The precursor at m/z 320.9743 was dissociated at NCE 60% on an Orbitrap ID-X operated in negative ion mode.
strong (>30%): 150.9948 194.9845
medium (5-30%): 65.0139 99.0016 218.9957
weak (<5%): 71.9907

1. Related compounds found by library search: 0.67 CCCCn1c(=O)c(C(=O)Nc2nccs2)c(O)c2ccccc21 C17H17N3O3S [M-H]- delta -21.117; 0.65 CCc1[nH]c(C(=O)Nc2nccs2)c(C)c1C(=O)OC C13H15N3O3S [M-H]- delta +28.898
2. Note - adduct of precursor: [M-H]-
3. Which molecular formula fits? C13H7ClN2O4S
4. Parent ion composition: C13H6ClN2O4S-
5. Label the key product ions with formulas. 99.0016 C3H3N2S-
6. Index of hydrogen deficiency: 11
7. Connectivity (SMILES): O=C(Nc1nccs1)c1c(O)c2cc(Cl)ccc2oc1=O
